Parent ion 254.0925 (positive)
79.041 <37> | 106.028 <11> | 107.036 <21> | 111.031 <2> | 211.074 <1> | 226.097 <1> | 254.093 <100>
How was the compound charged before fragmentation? [M+H]+
Neutral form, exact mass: 253.0851
Which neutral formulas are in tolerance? C14H11N3O2 (+0.4 ppm), C11H15ClF3N (+2.8 ppm), C8H17Cl2N5 (-3.5 ppm), C9H12ClN7 (+3.8 ppm); 8 CHNOPSFCl formulas within 5 ppm
Formula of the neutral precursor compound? C14H11N3O2
SMILES: COc1ccccc1-c1noc(-c2ccncc2)n1
What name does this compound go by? 4-[3-(2-methoxyphenyl)-1,2,4-oxadiazol-5-yl]pyridine
MS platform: Orbitrap ID-X
Collision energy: NCE 20
